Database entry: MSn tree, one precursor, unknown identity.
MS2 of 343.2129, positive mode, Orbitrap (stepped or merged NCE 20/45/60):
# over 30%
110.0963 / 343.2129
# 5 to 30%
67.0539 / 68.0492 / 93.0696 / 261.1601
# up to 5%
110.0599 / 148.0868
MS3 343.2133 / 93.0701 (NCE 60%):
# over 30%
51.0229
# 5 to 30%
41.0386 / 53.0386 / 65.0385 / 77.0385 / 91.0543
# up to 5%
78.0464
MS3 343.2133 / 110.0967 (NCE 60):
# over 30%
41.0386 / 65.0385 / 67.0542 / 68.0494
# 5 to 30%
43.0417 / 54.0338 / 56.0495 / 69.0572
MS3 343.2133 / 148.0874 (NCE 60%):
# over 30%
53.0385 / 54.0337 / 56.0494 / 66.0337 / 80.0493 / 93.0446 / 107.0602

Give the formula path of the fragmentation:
C19H27N4O2+, minus C12H18N4O2 gives C7H9+
C19H27N4O2+, minus C12H15N3O2 gives C7H12N+
- Which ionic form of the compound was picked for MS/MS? [M+H]+
- Suggest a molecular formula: C19H26N4O2
- Tentative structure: Cc1cnn(C2CC3CCC(C2)N3C(=O)CCc2c(C)noc2C)c1
